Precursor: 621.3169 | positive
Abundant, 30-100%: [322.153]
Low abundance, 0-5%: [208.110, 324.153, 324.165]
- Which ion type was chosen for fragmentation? [2M+Na]+
- Top-ranked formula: C17H21N3O2
- Structure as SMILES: COc1ccc(C2CCCN2C(=O)Cn2cc(C)cn2)cc1
- Instrument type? Bruker timsTOF Pro 2
- Which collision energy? 20 eV
- CCS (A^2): 246.9
